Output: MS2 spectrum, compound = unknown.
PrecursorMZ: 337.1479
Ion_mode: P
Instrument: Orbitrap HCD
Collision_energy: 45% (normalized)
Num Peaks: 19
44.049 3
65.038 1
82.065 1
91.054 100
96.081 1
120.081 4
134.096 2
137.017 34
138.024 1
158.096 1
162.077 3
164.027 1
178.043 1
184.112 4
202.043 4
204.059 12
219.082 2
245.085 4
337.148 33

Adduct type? [M+H]+. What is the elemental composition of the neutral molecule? C19H20N4S. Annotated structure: s1c(N2CC3CN(Cc4ccccc4)CC3C2)nc2cnccc12.
